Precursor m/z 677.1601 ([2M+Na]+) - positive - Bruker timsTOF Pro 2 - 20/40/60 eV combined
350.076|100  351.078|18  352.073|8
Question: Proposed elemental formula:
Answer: C11H16F3N3O3S
